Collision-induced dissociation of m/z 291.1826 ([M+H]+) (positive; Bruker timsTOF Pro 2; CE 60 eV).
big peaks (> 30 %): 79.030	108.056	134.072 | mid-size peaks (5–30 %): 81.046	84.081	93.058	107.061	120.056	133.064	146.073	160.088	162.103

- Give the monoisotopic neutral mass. 290.1743
- What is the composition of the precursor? C15H23N4O2+
- Interpreted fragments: 134.072 C7H8N3+; 108.056 C5H6N3+; 107.061 C6H7N2+; 81.046 C4H5N2+; 79.030 C4H3N2+
- Formula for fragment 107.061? C6H7N2+
- What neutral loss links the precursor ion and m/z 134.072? C8H15NO2
- Diagnostic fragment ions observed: 84.081 = tetrahydropyridinium (piperidine type)
- What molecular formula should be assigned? C15H22N4O2
- Total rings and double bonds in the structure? 7
- Can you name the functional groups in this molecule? amide, alcohol, piperidine, pyrrolidine
- Library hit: [(2R)-1-[1-(pyrazin-2-yl)piperidine-4-carbonyl]pyrrolidin-2-yl]methanol
- SMILES: O=C(C1CCN(c2cnccn2)CC1)N1CCCC1CO
